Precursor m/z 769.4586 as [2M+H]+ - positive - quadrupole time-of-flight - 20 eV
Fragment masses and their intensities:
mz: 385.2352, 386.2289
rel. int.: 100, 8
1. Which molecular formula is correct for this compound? C20H28N6O2
